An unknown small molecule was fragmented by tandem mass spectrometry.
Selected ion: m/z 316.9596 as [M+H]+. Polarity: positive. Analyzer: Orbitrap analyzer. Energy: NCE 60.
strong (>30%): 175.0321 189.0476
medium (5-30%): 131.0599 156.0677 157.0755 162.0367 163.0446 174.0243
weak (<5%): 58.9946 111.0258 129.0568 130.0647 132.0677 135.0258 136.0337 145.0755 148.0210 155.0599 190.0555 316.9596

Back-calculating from [M+H]+, 316.9596 - 1.0073 yields a neutral mass of 315.9523 Da.
Elemental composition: C10H9IN2S, -2.5 ppm, RDBE 7.
Product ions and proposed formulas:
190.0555 C10H10N2S+, loss of an iodine radical (I)
189.0476 C10H9N2S+, loss of hydrogen iodide (HI)
175.0321 C9H7N2S+, loss of CH3I
174.0243 C9H6N2S+, loss of CH4I
Bond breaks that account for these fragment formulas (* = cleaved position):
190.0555 *c1c(C)sc(C)c1-c1ccncn1
189.0476 *c1c(C)sc(C)c1-c1ccncn1
It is 4-(4-iodo-2,5-dimethyl-3-thienyl)pyrimidine, C10H9IN2S; SMILES string Cc1sc(C)c(-c2ccncn2)c1I.
